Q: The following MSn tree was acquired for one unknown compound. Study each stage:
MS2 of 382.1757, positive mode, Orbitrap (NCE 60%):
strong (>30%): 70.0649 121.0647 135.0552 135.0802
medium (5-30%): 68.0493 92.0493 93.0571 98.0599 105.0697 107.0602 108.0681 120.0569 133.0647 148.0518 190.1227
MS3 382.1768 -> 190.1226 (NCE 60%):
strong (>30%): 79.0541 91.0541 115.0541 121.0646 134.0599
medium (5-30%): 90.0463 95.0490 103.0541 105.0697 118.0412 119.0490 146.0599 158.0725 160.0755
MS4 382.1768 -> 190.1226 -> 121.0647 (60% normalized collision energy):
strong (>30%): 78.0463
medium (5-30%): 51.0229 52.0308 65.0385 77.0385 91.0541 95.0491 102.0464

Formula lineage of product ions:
C21H24N3O4+ -(C9H8N2O3)-> C12H16NO+ -(C4H7N)-> C8H9O+
Identify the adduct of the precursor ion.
[M+H]+
Molecular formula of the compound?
C21H23N3O4
Structure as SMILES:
n1ccc(CNC(=O)C2OCC(=O)N(C3CC3)C2c2ccc(OC)cc2)cc1
